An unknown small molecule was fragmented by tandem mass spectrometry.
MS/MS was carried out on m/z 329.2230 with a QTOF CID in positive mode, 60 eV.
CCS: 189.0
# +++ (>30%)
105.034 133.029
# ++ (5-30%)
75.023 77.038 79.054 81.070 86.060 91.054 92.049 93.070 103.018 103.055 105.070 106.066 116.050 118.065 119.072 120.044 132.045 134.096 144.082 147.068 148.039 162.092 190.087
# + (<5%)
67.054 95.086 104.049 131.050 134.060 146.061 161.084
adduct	[M+H]+
neutral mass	328.2151
precursor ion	C20H29N2O2+
fragments	147.068 C9H9NO+, 133.029 C8H5O2+, 105.034 C7H5O+, 103.018 C7H3O+, 77.038 C6H5+
diagnostic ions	105.034 = benzoyl; 77.038 = phenyl
formula	C20H28N2O2
rdbe	8
groups	amide, benzene ring, pyrrolidine
smiles	CCN(C)C(=O)c1cccc(C(=O)N2CCCC2C2CCCC2)c1
